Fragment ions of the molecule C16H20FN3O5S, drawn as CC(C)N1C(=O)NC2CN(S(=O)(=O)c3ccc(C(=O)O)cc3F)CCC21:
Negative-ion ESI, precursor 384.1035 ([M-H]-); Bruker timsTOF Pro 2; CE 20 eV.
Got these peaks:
> 30 %	171.093,320.108,340.113,384.103
5–30 %	235.053
Collision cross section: 209.6
